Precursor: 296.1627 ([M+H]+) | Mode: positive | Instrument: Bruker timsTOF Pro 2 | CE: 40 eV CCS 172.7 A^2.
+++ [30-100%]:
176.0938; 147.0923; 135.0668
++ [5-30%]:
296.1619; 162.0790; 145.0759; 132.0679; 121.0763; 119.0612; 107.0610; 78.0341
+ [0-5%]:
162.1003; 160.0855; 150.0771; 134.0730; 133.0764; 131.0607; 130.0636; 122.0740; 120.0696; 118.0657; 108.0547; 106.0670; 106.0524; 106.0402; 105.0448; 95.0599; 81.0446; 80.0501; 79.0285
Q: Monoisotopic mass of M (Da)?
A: 295.1545
Q: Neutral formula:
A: C15H17N7
Q: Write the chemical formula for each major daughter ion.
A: 176.0938 C8H10N5+, 147.0923 C9H11N2+, 135.0668 C6H7N4+, 132.0679 C8H8N2+, 121.0763 C7H9N2+, 119.0612 C7H7N2+, 107.0610 C6H7N2+, 78.0341 C5H4N+
Q: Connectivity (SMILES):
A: Cc1nnc2ccc(N3CCN(c4ccccn4)CC3)nn12
